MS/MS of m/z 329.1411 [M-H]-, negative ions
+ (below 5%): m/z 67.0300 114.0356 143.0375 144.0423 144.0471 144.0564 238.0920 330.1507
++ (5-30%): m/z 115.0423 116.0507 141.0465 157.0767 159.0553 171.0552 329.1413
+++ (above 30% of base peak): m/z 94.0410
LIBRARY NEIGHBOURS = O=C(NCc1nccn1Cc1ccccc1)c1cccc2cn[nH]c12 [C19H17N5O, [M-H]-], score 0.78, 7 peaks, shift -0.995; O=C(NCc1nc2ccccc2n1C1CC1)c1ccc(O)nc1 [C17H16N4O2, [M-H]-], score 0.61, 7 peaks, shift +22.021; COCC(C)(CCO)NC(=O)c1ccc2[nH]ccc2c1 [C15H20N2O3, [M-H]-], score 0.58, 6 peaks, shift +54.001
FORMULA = C20H18N4O
FRAGMENTS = 157.0767 C10H9N2-, 116.0507 C8H6N-, 94.0410 C4H4N3-
SMILES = O=C(NCc1nccn1Cc1ccccc1)c1cccc2cc[nH]c12
INSTRUMENT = Bruker timsTOF Pro 2
COLLISION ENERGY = 40 eV
CCS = 174.8
